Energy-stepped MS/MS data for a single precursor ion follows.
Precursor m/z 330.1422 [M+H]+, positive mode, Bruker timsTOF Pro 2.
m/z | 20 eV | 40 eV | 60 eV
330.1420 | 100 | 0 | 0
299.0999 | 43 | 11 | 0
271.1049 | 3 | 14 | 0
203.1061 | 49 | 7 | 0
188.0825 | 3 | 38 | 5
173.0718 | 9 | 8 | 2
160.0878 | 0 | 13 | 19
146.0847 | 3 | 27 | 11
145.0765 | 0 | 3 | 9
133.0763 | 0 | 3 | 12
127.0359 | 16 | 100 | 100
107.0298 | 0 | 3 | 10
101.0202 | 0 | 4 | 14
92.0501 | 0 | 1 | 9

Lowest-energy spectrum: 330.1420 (C18H18F2N3O+) on top. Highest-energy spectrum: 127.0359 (C7H5F2+) on top.
Fragments	299.0999 C17H13F2N2O+; 203.1061 C11H13N3O+; 188.0825 C10H10N3O+; 133.0763 C8H9N2+; 127.0359 C7H5F2+
Formula	C18H17F2N3O
Smiles	Cc1ccc2nc(CN(C)Cc3ccc(F)c(F)c3)cc(=O)n2c1
Name	2-({[(3,4-difluorophenyl)methyl](methyl)amino}methyl)-7-methyl-4H-pyrido[1,2-a]pyrimidin-4-one
